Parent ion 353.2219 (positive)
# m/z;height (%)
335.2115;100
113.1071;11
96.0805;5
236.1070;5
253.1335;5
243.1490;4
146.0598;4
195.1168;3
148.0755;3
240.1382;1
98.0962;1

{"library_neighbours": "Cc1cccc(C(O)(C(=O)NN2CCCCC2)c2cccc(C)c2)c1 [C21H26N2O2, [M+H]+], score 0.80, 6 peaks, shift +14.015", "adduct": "[M+H]+", "neutral_mass": "352.2151", "formula": "C22H28N2O2", "precursor_ion": "C22H29N2O2+", "fragments": "335.2115 C22H27N2O+, 113.1071 C6H13N2+, 96.0805 C6H10N+", "name": "N'-cyclohexyl-2-hydroxy-2,2-bis(4-methylphenyl)acetohydrazide", "smiles": "Cc1ccc(C(O)(C(=O)NNC2CCCCC2)c2ccc(C)cc2)cc1", "instrument": "Orbitrap ID-X", "collision_energy": "NCE 15%"}
